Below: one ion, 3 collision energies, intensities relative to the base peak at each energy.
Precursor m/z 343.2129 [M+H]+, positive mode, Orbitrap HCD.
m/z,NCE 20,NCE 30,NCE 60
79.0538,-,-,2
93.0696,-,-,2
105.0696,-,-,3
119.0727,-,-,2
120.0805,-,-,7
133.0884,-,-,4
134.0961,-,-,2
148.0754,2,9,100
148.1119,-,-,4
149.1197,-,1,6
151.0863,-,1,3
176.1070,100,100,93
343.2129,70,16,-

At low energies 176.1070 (C11H14NO+) dominates the spectrum; 148.0754 (C9H10NO+) does so at high energies.
Fragments: 176.1070 C11H14NO+, 148.0754 C9H10NO+
Formula: C19H26N4O2
Smiles: CCN(CC)c1ccc(C(=O)N2CCC(c3cc(N)on3)CC2)cc1
Name: 3-{1-[4-(DIETHYLAMINO)BENZOYL]PIPERIDIN-4-YL}-1,2-OXAZOL-5-AMINE
